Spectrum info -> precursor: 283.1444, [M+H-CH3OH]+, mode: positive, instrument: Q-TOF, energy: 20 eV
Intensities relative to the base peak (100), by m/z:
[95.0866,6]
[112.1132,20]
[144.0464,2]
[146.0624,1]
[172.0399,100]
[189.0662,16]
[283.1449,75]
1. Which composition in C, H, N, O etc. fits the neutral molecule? C18H22N2O3
2. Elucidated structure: COC1(CNC(=O)c2c[nH]c(=O)c3ccccc23)CCCCC1
